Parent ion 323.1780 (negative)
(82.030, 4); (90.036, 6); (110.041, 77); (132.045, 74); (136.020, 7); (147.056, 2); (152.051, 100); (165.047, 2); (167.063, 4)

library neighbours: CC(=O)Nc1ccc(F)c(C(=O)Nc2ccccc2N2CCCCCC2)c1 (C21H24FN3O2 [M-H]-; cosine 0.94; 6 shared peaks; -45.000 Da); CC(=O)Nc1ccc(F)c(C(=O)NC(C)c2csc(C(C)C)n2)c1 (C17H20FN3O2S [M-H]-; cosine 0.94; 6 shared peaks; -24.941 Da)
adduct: [M-H]-
neutral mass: 324.1849
formula: C17H25FN2O3
smiles: CC(=O)Nc1ccc(F)c(C(=O)NCC(C)(O)CCC(C)C)c1
instrument: Bruker timsTOF Pro 2
collision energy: 40 eV
ccs: 180.7
